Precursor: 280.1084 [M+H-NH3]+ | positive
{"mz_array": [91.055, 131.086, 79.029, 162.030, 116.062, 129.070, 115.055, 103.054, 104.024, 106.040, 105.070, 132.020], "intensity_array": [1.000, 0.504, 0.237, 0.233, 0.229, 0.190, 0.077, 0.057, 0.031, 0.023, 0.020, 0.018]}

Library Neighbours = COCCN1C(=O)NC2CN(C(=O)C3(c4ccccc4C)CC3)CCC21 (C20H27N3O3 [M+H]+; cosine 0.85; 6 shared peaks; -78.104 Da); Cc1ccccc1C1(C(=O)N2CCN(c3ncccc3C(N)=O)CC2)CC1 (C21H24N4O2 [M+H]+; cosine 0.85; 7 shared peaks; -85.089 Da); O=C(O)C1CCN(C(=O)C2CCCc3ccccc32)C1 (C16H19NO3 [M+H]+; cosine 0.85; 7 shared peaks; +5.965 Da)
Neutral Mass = 296.1273
Candidate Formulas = C16H16N4O2 (+1.2 ppm), C16H24OS2 (+2.8 ppm), C13H20ClF3N2 (+3.2 ppm), C10H18F2N4O4 (-6.5 ppm), C11H22FN2O4P (-8.3 ppm); 28 CHNOPSFCl formulas within 10 ppm
Formula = C16H16N4O2
Diagnostic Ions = 91.055 = benzyl/tropylium
Smiles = NC(=O)c1nccnc1C(=O)N1CCC(c2ccccc2)C1
Instrument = Bruker timsTOF Pro 2
Collision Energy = 40 eV
Ccs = 162.5
